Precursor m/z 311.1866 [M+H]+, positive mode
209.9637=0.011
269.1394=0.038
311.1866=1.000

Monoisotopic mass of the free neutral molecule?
310.1794
Give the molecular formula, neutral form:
C18H22N4O
Elemental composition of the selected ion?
C18H23N4O+
SMILES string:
COc1ccccc1-c1c(C)nn2c(NC(C)C)cc(C)nc12
Instrument:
Orbitrap ID-X
Collision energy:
NCE 20%
